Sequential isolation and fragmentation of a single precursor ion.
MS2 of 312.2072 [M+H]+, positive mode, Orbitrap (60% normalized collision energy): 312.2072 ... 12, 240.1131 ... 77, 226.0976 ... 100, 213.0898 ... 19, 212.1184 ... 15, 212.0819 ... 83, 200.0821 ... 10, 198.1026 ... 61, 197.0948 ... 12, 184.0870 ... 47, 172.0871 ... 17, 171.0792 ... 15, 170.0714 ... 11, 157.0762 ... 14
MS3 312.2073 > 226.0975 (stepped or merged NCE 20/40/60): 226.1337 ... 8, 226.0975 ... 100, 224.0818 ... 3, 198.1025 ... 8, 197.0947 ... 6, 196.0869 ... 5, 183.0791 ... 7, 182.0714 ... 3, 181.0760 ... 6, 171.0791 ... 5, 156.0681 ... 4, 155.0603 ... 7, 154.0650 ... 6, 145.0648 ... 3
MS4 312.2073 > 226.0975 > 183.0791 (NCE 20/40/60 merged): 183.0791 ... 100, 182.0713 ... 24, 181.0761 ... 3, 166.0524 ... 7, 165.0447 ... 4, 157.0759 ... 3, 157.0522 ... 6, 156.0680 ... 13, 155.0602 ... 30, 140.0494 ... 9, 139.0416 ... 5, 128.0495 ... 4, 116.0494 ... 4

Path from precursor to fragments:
C19H26N3O+ -(C6H14)-> C13H12N3O+ -(C2H3O)-> C11H9N3+
formula: C19H25N3O
class: Pyridines and derivatives / 3-pyridinecarbonitriles
smiles: CCCCCc1nc(N)c(C#N)c(-c2ccco2)c1CCCC
